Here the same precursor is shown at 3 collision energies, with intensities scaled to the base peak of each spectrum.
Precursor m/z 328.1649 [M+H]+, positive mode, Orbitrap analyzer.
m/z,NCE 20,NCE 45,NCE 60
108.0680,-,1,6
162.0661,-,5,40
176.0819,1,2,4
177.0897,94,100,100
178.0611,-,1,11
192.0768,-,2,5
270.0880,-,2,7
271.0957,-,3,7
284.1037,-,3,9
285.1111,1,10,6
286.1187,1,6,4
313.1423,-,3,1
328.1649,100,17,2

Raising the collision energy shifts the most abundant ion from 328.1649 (C18H22N3O3+) to 177.0897 (C9H11N3O+).
Q: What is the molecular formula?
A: C18H21N3O3
Q: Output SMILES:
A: C(CC)Oc1cccc(Oc2cc3c(cc2N)n(C)c(=O)n3C)c1
